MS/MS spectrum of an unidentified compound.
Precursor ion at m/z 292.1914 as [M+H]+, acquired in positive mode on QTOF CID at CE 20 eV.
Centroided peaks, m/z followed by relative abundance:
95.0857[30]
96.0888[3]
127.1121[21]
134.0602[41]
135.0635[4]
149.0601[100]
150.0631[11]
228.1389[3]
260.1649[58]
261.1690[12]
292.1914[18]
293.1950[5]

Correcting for [M+H]+, the parent compound comes out at 292.1914 - 1.0073 = 291.1841 Da.
Neutral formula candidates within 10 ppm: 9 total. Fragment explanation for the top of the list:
C17H25NO3 +2.3 ppm, 86%
C12H26ClN5O +5.3 ppm, 39%
C11H26N5O2P +5.9 ppm, 19%
C10H22FN7O2 +7.6 ppm, 19%
The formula C17H25NO3 best accounts for the observed fragments, at +2.3 ppm and RDBE 6.
Formulas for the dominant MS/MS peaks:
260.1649 C16H22NO2+, loss of methanol (CH4O)
228.1389 C15H18NO+, loss of C2H8O2
149.0601 C9H9O2+, loss of C8H17NO
134.0602 C8H8NO+, loss of C9H18O2
127.1121 C8H15O+, loss of C9H11NO2
95.0857 C7H11+, loss of C10H15NO3
Fragments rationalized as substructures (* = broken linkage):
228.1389 *Cc1ccccc1C(=O)NC1CC(*)(C)C1(C)C
149.0601 *C(=O)c1ccccc1COC
134.0602 *Cc1ccccc1C(=O)N*
127.1121 *C1CC(C)(OC)C1(C)C
Formula C17H25NO3 - structure COCc1ccccc1C(=O)NC1CC(C)(OC)C1(C)C.
